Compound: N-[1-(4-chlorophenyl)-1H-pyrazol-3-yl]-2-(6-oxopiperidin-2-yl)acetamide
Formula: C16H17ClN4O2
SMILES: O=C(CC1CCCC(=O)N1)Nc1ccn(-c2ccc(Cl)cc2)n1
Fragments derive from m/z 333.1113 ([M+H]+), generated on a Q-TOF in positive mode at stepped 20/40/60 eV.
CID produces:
mz,intensity,formula
333.1112,32,C16H18ClN4O2+
236.0591,82,C11H11ClN3O+
218.0486,59,C11H9ClN3+
194.0486,100,C9H9ClN3+
178.0291,5,
177.0218,9,C9H6ClN2+
159.0795,8,
153.0216,6,
142.0530,20,C9H6N2+
140.0709,12,C7H10NO2+
132.0685,10,
98.0602,81,C5H8NO+
70.0652,8,C4H8N+
